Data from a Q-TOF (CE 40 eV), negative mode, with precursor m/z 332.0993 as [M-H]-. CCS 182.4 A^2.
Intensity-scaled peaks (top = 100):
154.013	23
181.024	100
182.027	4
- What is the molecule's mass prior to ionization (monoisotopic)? 333.1060
- Give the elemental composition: C15H16FN5OS
- Fragment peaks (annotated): 181.024 C8H6FN2S-, 154.013 C7H5FNS-
- Which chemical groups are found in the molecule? urea; benzene ring; imidazole; thiazole; aryl fluoride
- What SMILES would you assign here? Cc1cc2sc(NC(=O)NCCCn3ccnc3)nc2cc1F
